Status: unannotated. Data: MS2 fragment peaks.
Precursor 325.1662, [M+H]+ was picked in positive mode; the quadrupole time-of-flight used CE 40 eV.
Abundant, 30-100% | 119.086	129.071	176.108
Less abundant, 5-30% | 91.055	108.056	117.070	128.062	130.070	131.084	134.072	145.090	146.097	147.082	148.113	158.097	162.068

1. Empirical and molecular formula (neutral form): C18H20N4O2
2. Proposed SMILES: Cn1cc(-c2cc(CN3CCc4ccccc4C3CO)on2)cn1
